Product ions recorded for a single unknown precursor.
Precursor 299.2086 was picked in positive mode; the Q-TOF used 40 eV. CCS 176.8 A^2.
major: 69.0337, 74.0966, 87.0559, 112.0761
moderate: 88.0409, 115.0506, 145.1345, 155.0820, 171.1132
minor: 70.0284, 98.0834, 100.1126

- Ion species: [M+H]+
- Exact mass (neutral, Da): 298.2005
- Write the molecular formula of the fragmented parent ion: C14H27N4O3+
- Write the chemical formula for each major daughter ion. 112.0761 C6H10NO+; 74.0966 C4H12N+; 69.0337 C4H5O+
- What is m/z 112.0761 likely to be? C6H10NO+
- Which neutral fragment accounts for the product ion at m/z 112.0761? C8H17N3O2
- What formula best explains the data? C14H26N4O3
- Equivalents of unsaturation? 4
- Detected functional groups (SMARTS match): amide; urea
- Best-matching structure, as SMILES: CCC(C)NC(=O)C(C)NC(=O)NCCNC(=O)C1CC1
- Annotated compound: N-(butan-2-yl)-2-({[2-(cyclopropylformamido)ethyl]carbamoyl}amino)propanamide
